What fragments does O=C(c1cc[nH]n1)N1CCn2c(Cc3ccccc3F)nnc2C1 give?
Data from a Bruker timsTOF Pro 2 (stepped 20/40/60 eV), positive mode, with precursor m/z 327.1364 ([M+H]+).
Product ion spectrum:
**Tall (> 30 %)** 95.0246 [C4H3N2O+] 233.1202 [C12H14FN4+] 327.1376 [C16H16FN6O+]
**Medium (5–30 %)** 109.0453 [C7H6F+] 136.0562 190.0779 [C10H9FN3+]
